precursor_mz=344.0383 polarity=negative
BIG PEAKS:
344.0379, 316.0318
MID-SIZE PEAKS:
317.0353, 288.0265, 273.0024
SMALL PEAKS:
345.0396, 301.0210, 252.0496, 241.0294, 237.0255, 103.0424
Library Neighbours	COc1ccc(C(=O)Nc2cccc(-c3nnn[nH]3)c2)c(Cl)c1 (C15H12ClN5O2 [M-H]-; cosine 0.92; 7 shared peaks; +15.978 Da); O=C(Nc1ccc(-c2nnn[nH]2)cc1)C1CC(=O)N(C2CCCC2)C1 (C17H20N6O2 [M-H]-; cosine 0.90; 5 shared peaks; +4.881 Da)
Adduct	[M-H]-
Formula	C15H12ClN5OS
Rdbe	12
Smiles	c1cc(SC)cc(C(=O)Nc2ccc(-c3nnn[nH]3)cc2)c1Cl
Instrument	Bruker timsTOF Pro 2
Collision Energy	20 eV
Ccs	178.5
